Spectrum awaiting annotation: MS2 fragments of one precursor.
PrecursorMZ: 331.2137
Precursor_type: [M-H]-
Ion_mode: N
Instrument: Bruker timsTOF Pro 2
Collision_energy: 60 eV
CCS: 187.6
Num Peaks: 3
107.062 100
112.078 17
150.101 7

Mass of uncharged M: 332.2212
Best-matching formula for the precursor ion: C18H27N4O2-
Assign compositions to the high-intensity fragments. 112.078 C6H10NO-, 107.062 C6H7N2-
Fragment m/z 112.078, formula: C6H10NO-
Which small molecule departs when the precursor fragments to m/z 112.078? C12H17N3O
Which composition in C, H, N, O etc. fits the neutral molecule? C18H28N4O2
From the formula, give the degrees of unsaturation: 7
List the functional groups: amide; pyridine
Proposed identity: 3-(cyclopentylformamido)-N-{2-[(6-methylpyridin-2-yl)amino]ethyl}butanamide
SMILES: Cc1cccc(NCCNC(=O)CC(C)NC(=O)C2CCCC2)n1
